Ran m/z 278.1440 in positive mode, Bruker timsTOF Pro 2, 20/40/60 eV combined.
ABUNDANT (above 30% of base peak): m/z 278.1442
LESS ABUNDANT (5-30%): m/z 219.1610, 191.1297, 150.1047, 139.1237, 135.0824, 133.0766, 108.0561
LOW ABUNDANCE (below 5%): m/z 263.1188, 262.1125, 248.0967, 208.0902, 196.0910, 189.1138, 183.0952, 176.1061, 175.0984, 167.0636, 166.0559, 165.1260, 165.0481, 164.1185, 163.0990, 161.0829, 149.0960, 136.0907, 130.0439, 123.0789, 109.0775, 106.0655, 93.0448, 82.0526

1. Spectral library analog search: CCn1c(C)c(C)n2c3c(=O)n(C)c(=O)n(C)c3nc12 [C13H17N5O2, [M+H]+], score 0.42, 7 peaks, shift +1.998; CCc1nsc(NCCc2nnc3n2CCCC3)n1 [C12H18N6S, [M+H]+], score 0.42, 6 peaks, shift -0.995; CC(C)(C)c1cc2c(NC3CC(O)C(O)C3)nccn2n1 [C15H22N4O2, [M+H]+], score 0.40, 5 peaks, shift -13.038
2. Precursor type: [M+H]+
3. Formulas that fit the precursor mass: C7H18F3N5O3 (+2.0 ppm), C13H19N5S (+2.2 ppm), C12H24ClN3S (-4.4 ppm); 13 CHNOPSFCl formulas within 10 ppm
4. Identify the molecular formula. C13H19N5S
5. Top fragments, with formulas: 248.0967 C11H14N5S+; 166.0559 C8H10N2S+; 133.0766 C8H9N2+
6. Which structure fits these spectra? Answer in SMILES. CCc1nnc(Sc2cc(C)nc(C(C)(C)C)n2)[nH]1
